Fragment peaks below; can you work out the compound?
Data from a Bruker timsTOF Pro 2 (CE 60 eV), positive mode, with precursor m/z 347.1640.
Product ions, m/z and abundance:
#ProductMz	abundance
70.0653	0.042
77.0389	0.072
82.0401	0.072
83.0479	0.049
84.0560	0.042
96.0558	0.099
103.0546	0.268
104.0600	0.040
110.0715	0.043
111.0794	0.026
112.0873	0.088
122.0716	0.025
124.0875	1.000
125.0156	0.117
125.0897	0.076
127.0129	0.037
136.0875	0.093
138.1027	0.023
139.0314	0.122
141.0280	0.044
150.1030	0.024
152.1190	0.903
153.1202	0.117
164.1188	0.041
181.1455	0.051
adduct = [M+H]+
formula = C18H23ClN4O
smiles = CCn1cnnc1C1CCCN(C(=O)CCc2cccc(Cl)c2)C1
